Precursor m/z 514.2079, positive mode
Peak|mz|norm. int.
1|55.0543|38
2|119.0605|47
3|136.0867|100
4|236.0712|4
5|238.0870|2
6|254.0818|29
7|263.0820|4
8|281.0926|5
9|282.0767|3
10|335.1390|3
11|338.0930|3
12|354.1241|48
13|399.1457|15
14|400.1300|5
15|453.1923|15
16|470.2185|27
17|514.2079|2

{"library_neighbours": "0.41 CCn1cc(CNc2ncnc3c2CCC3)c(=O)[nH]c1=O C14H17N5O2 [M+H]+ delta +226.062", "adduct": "[M+H]+", "candidate_formulas": "C23H33ClF5N3S (+0.5 ppm), C28H27N5O5 (-1.2 ppm), C21H33ClN7O4P (-2.7 ppm), C25H28FN5O6 (-3.4 ppm), C21H32N5O8P (+3.5 ppm); 167 CHNOPSFCl formulas within 5 ppm", "formula": "C28H27N5O5", "fragments": "354.1241 C22H16N3O2+, 136.0867 C7H10N3+, 119.0605 C7H7N2+", "groups": "carboxylic acid, amide, methoxy, benzene ring, pyridine", "smiles": "c1(OC)cc(-c2ccc(C(=O)NCC3CC3)nc2C(=O)O)c(C(=O)Nc2ccc(C(=N)N)cc2)cc1C=C", "name": "Avoralstat", "instrument": "Orbitrap ID-X", "collision_energy": "NCE 20/30/60 merged"}
